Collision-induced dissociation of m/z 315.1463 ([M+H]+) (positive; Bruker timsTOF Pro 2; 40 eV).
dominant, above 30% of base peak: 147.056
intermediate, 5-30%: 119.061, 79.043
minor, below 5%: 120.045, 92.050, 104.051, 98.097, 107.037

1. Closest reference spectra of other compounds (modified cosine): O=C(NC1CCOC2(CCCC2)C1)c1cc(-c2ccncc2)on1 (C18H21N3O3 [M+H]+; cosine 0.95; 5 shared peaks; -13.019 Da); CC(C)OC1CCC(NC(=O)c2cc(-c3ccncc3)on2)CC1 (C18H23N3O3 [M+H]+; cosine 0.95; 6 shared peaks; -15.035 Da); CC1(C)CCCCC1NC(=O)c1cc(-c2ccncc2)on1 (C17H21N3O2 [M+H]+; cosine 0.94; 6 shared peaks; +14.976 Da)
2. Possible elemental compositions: C13H27FO3S2 (+1.5 ppm), C15H23ClN2O3 (-2.2 ppm), C16H18N4O3 (+3.6 ppm), C10H20F2N4O5 (-3.7 ppm), C11H24FN2O5P (-5.3 ppm); 39 CHNOPSFCl formulas within 10 ppm
3. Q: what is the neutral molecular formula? C16H18N4O3
4. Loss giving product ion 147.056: C8H12N2O2
5. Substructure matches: amide; pyridine
6. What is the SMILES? NC(=O)C1(NC(=O)c2cc(-c3ccncc3)on2)CCCCC1
